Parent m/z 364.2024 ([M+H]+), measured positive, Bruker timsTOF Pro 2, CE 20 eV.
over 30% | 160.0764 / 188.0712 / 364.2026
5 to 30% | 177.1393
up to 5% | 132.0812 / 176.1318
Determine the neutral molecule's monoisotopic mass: 363.1947. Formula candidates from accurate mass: C22H25N3O2 (+1.2 ppm), C15H30FN5S2 (+6.8 ppm), C14H26FN5O5 (+9.2 ppm); 44 CHNOPSFCl formulas within 10 ppm. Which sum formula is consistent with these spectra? C22H25N3O2. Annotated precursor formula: C22H26N3O2+. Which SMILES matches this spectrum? O=C1CCc2ccccc2N1CC(=O)N1CCCCCC1c1ccncc1. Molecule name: 1-{2-oxo-2-[2-(pyridin-4-yl)azepan-1-yl]ethyl}-1,2,3,4-tetrahydroquinolin-2-one.
